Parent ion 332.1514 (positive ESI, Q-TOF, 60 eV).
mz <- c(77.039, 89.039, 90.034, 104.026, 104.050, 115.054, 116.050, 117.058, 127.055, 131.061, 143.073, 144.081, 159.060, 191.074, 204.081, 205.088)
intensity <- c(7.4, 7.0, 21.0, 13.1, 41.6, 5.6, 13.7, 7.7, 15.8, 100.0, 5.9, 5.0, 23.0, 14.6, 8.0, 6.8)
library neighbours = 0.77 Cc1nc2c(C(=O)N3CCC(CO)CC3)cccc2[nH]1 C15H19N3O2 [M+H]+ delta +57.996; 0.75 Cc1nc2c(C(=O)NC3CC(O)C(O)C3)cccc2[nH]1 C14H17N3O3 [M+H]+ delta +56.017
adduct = [M+H]+
neutral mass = 331.1433
formula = C19H17N5O
fragments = 204.081 C15H10N+, 191.074 C14H9N+, 127.055 C10H7+, 117.058 C8H7N+, 116.050 C8H6N+, 104.050 C7H6N+, 90.034 C6H4N+, 77.039 C6H5+
smiles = Cc1nnnn1-c1ccc(C(=O)N2CC3(CC3)c3ccccc32)cc1
name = 1'-[4-(5-methyl-1H-1,2,3,4-tetrazol-1-yl)benzoyl]-1',2'-dihydrospiro[cyclopropane-1,3'-indole]
